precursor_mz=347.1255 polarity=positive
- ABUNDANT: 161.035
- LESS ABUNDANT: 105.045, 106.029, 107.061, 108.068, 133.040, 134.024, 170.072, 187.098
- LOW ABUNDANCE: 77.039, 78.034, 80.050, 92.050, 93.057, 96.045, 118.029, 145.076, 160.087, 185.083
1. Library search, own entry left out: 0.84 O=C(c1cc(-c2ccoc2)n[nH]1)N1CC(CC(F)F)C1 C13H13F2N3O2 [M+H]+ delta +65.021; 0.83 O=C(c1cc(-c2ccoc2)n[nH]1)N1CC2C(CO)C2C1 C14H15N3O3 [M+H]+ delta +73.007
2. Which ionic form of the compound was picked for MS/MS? [M+H]+
3. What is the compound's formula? C18H14N6O2
4. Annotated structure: O=C(Nc1ccc(Nc2ncccn2)cc1)c1cn[nH]c1-c1ccco1
5. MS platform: Orbitrap ID-X
6. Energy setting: 60% (normalized)
